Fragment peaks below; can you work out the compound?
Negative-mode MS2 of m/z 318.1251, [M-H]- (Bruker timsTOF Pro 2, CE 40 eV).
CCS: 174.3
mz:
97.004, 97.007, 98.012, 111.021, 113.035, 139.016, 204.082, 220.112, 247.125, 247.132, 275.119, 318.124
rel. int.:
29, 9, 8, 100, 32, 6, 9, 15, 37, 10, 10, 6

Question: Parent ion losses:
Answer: CHNO (isocyanic acid) to 275.119
Question: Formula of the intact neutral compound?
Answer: C16H18FN3O3
Question: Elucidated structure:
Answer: O=C1CN(CC(=O)NC2(c3ccc(F)cc3)CCCC2)C(=O)N1
